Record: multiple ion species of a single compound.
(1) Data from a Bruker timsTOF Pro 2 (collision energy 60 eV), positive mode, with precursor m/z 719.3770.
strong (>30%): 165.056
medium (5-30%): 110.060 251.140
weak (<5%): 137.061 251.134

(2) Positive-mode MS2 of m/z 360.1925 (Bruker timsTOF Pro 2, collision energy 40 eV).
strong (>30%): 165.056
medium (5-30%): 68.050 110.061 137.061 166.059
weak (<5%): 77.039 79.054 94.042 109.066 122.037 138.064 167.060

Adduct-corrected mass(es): 359.1849 from 719.3770 as [2M+H]+; 359.1852 from 360.1925 as [M+H]+.
FORMULA	C19H25N3O4
FRAGMENTS	from the [M+H]+ precursor, 165.056 C9H9O3+; 137.061 C8H9O2+; 110.061 C6H8NO+; 77.039 C6H5+; 68.050 C4H6N+
SMILES	COc1ccc(C(=O)N2CCN(Cc3c(C)noc3C)CC2)cc1OC
